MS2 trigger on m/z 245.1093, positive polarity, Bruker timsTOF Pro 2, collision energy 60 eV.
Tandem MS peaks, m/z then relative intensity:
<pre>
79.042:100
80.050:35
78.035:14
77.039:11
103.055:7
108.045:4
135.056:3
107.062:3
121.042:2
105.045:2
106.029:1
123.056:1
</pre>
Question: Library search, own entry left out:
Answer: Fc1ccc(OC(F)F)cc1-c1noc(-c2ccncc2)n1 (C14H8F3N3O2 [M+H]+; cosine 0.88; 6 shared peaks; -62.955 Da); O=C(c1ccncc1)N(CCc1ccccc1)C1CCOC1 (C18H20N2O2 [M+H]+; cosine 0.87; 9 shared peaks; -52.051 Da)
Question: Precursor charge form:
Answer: [M+H]+
Question: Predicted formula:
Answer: C14H13FN2O
Question: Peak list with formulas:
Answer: 108.045 C6H6NO+; 103.055 C8H7+; 80.050 C5H6N+
Question: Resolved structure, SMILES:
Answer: c1ccncc1C(=O)NCCc1cccc(F)c1
